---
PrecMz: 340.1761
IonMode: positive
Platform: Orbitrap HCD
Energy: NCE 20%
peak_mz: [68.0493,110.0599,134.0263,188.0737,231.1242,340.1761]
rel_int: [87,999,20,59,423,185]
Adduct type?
[M+H]+
Possible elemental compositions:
C15H25ClF3N3 (-0.3 ppm), C13H22ClN9 (+0.5 ppm), C14H26FNO7 (-1.5 ppm), C18H21N5O2 (-2.1 ppm), C11H26N5O5P (+4.9 ppm); 18 CHNOPSFCl formulas within 5 ppm
Proposed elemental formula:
C18H21N5O2
What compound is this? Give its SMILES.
Cc1noc(C)c1CN1CCCC(c2nc(-c3ccncc3)no2)C1
